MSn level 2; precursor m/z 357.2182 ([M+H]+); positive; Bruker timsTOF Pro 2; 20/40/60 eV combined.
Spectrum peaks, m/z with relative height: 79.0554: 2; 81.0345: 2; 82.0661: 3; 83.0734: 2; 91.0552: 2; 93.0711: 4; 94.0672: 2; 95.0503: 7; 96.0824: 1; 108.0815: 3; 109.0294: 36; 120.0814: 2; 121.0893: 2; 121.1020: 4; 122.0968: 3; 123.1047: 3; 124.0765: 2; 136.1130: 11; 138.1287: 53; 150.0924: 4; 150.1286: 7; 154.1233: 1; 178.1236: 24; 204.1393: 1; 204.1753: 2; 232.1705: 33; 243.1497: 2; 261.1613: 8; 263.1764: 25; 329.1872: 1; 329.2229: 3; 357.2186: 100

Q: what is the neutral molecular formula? C21H28N2O3. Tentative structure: c1(C(=O)NC2C3CCCN(C(=O)C4CC45CC5)C3C2(C)C)coc(C)c1. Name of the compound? N-(8,8-dimethyl-2-{spiro[2.2]pentane-1-carbonyl}-2-azabicyclo[4.2.0]octan-7-yl)-5-methylfuran-3-carboxamide.
